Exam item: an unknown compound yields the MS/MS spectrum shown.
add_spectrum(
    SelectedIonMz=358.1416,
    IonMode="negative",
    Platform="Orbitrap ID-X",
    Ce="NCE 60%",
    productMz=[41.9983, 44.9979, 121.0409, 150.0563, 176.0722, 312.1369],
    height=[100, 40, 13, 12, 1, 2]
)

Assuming [M+HCOO]-, what neutral mass results? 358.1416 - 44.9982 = 313.1434 Da.
Tolerance 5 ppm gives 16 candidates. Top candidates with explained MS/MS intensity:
C10H19N9OS +0.2 ppm, 100%
C14H20FN3O4 -1.2 ppm, 100%
C17H19N3O3 +2.4 ppm, 100%
Fragment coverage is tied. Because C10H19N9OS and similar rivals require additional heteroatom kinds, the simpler C17H19N3O3 is chosen (+2.4 ppm; RDBE 10).
Subformula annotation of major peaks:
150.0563 C8H8NO2-, loss of C10H12N2O3
121.0409 C6H5N2O-, loss of C12H15NO4
41.9983 CNO-, loss of C17H20N2O4; cyanate
Fragment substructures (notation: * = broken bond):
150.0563 *NC(=O)c1cccc(OC)c1
121.0409 *NC(=O)c1ccncc1
These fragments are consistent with N-{3-[(3-methoxybenzoyl)amino]propyl}isonicotinamide, C17H19N3O3 (COc1cccc(C(=O)NCCCNC(=O)c2ccncc2)c1).
